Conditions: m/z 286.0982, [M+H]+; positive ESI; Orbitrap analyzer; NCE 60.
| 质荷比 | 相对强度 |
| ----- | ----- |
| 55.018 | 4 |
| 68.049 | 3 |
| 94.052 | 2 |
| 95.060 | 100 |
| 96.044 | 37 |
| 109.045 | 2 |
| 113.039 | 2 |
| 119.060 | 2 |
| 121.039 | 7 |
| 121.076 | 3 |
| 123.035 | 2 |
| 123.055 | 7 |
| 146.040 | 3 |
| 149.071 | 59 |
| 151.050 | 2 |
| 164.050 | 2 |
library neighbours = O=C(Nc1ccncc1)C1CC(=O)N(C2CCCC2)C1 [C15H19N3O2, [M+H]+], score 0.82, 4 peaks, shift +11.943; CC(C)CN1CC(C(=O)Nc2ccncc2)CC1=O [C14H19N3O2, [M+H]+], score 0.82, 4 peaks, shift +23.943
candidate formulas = C8H20N3O4PS (-1.0 ppm), C10H13ClFN7 (+1.5 ppm), C15H12FN3O2 (-1.5 ppm), C18H11N3O (+2.5 ppm), C10H15F4N3S (-4.8 ppm); 18 CHNOPSFCl formulas within 5 ppm
formula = C15H12FN3O2
fragments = 149.071 C8H9N2O+, 146.040 C9H5FN+, 123.055 C6H7N2O+, 121.076 C7H9N2+, 121.039 C6H5N2O+, 95.060 C5H7N2+, 55.018 C3H3O+
groups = amide, benzene ring, pyridine, aryl fluoride
smiles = O=C(Nc1cccnc1)C1CC(c2ccc(F)cc2)=NO1
